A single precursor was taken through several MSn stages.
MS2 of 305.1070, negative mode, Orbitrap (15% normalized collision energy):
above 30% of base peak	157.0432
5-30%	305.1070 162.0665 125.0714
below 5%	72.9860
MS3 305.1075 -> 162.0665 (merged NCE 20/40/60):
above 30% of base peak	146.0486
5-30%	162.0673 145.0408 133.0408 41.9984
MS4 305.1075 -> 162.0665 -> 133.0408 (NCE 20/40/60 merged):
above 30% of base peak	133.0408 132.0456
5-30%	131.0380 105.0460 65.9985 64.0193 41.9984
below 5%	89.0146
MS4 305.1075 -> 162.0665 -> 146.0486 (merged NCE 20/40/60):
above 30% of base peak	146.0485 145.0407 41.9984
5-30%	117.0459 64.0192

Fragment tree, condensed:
C14H17N4O2S- -(C6H9NOS)-> C8H8N3O- -(CH3N)-> C7H5N2O-
C14H17N4O2S- -(C6H9NOS)-> C8H8N3O- -(H2N)-> C8H6N2O-
1. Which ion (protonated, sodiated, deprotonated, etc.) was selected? [M-H]-
2. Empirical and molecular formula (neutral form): C14H18N4O2S
3. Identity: N-(3-cyano-4,6-dimethyl-2-oxo-1(2H)-pyridinyl)-N'-(3-methylbutanoyl)thiourea
4. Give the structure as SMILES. Cc1cc(C)n(NC(=S)NC(=O)CC(C)C)c(=O)c1C#N
